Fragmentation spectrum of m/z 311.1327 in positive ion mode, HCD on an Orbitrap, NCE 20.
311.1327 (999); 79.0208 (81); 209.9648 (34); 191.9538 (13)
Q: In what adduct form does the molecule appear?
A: [M+H]+
Q: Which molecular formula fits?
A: C17H18N4S
Q: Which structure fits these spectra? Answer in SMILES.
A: CCc1nc(Nc2nc3ccccc3s2)nc2c1CCCC2
Q: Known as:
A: N-(1,3-benzothiazol-2-yl)-4-ethyl-5,6,7,8-tetrahydroquinazolin-2-amine
